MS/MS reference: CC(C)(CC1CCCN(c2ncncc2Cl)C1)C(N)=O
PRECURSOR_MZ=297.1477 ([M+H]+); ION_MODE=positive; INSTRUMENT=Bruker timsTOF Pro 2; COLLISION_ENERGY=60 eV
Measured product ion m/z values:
strong (>30%): 142.017 130.017
medium (5-30%): 129.022 115.006 112.991 87.995 85.980 81.070
